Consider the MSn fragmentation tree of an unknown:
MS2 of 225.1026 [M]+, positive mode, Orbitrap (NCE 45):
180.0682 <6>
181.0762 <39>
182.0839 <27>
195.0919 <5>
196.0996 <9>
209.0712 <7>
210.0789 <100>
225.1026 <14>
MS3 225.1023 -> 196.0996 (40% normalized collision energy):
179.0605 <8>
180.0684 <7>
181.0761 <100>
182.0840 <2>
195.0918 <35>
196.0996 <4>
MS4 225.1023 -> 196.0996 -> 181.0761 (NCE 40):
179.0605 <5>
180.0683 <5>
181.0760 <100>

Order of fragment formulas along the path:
C14H13N2O+ -(CHO)-> C13H12N2+ -(CH3)-> C12H9N2+
What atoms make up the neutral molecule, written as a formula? C14H13N2O+
Structural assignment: COc1cccc2c1nc1ccccc1[n+]2C
Record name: 1-methoxy-5-methylphenazin-5-ium
